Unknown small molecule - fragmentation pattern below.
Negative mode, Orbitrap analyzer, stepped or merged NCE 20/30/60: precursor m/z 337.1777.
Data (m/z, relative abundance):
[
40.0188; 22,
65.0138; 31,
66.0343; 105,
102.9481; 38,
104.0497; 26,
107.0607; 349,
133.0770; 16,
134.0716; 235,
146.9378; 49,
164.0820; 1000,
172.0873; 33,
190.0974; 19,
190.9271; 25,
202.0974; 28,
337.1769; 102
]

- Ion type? [M-H]-
- Neutral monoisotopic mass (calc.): 338.1855
- Write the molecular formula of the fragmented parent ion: C18H21N6O-
- For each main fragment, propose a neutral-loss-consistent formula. 172.0873 C10H10N3-; 164.0820 C8H10N3O-; 134.0716 C7H8N3-; 107.0607 C6H7N2-; 66.0343 C4H4N-
- What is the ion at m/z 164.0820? C8H10N3O-
- Which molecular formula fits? C18H22N6O
- Propose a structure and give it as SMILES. CN(C(=O)c1cc(C2CC2)[nH]n1)C1CN(c2cc3c(nn2)CCC3)C1
